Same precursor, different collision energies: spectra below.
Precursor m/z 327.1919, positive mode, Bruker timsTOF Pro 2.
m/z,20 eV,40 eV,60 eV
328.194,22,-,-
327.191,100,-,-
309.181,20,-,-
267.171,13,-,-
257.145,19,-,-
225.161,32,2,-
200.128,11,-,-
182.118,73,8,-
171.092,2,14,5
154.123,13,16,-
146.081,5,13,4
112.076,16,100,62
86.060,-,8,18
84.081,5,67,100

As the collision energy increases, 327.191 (C16H27N2O5+) gives way to 84.081 (C5H10N+) as the dominant ion.
{"adduct": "[M+H]+", "fragments": "309.181 C16H25N2O4+, 267.171 C14H23N2O3+, 225.161 C12H21N2O2+, 200.128 C10H18NO3+, 182.118 C10H16NO2+, 171.092 C11H11N2+, 154.123 C9H16NO+, 146.081 C6H12NO3+", "formula": "C16H26N2O5", "name": "2-[4-(1-butanoylpiperidine-3-carbonyl)morpholin-3-yl]acetic acid", "smiles": "C(=O)(CCC)N1CCCC(C(=O)N2CCOCC2CC(=O)O)C1"}
